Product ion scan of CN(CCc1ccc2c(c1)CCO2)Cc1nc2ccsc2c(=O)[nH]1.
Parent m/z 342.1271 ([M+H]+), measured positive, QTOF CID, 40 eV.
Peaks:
91.055:8[C7H7+] 107.050:3[C7H7O+] 119.086:9[C9H11+] 128.062:3[C10H8+] 129.070:2[C10H9+] 132.057:4 147.081:100[C10H11O+]
